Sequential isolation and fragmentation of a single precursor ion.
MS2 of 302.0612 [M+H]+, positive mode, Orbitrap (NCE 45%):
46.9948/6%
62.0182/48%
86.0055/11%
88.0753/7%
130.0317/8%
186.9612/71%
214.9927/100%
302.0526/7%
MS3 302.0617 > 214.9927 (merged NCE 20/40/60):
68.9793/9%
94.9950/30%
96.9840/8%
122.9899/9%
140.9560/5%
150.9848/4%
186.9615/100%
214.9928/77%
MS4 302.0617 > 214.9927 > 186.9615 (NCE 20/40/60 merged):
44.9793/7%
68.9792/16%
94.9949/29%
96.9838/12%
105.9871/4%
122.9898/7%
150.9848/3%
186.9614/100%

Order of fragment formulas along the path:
C13H17ClNO3S+ -(C4H9NO)-> C9H8ClO2S+ -(C2H4)-> C7H4ClO2S+
Q: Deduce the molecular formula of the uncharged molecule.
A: C13H16ClNO3S
Q: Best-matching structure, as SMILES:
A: CCOc1cc(C(=S)N2CCOCC2)cc(Cl)c1O
Q: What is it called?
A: 2-chloro-6-ethoxy-4-(4-morpholinylcarbothioyl)phenol
